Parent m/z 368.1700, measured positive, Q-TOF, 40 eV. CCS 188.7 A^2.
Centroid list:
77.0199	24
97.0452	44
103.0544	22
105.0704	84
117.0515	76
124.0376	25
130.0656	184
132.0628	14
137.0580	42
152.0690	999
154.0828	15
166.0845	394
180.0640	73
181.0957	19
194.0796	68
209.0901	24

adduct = [M+H]+
formula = C17H20F3N5O
groups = amide; benzene ring; piperidine; trifluoromethyl
smiles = Cc1ccc(Cc2nnn(CC(=O)N3CCCC(C(F)(F)F)C3)n2)cc1
